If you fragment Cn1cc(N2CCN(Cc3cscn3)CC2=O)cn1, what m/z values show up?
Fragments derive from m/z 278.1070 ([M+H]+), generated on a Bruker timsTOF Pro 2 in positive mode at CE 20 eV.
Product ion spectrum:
**tall [>30%]** 138.1031, 250.1125
**medium [5-30%]** 98.0062, 124.0874, 136.0877, 141.0487, 152.1063, 165.1145, 180.1015, 207.0709, 233.0866, 278.1081
**short [<5%]** 110.0727, 113.0173, 127.0329, 221.0865
